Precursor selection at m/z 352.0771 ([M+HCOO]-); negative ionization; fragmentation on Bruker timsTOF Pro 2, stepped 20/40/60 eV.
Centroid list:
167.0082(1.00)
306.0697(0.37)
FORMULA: C14H14FN3O2S
FRAGMENTS: 306.0697 C14H13FN3O2S-; 167.0082 C7H4FN2S-
GROUPS: lactam, alcohol, benzene ring, thiazole, aryl fluoride
SMILES: O=C1NCC(O)CC12CN(c1nc3cccc(F)c3s1)C2
